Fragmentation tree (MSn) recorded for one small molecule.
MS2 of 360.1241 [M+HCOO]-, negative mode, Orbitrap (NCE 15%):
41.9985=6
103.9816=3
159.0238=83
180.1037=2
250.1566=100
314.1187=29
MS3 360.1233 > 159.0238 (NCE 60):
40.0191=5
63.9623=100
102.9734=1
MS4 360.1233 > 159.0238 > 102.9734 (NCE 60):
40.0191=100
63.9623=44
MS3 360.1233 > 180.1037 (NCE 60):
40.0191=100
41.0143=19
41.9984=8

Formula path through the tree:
C14H22N3O6S- -(C4H8N2O4S)-> C10H14NO2-
- Which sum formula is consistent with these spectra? C13H21N3O4S
- 2D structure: CC1CCC(O)(c2nc(CS(=O)(=O)NC3CC3)no2)CC1
